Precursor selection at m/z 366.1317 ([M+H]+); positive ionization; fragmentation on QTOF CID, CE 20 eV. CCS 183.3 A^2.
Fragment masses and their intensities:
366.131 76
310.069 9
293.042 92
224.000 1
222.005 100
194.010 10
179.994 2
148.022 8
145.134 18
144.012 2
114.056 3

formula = C17H23N3O2S2
groups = amide; thioether; benzene ring; thiazole
smiles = CN(CC(=O)NC(C)(C)C)C(=O)CSCc1nc2ccccc2s1
name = 2-(2-{[(1,3-benzothiazol-2-yl)methyl]sulfanyl}-N-methylacetamido)-N-tert-butylacetamide
